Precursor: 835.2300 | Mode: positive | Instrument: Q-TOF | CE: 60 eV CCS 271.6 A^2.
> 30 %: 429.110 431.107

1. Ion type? [2M+Na]+
2. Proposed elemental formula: C22H19ClN4O2
